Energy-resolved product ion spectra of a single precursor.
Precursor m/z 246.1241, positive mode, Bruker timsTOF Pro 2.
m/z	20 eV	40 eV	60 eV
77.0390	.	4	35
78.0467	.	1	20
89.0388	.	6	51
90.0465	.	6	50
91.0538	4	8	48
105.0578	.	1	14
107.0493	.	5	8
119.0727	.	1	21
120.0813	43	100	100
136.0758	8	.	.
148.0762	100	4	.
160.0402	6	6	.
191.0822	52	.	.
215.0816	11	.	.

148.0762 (C9H10NO+) is most intense at low collision energy but is overtaken by 120.0813 (C8H10N+) at high collision energy.
State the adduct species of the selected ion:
[M+H]+
Identify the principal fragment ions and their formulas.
215.0816 C12H11N2O2+, 191.0822 C10H11N2O2+, 148.0762 C9H10NO+, 120.0813 C8H10N+, 119.0727 C8H9N+, 105.0578 C7H7N+, 91.0538 C7H7+, 90.0465 C7H6+
What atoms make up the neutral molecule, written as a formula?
C13H15N3O2
Annotation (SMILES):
C#CCNC(=O)NCc1ccc(C(=O)NC)cc1
